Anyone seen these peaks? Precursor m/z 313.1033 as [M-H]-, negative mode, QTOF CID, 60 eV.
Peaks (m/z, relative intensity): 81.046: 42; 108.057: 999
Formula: C12H13F3N6O. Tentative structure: Cc1nnccc1NC(=O)NCc1cc(C(F)(F)F)nn1C.
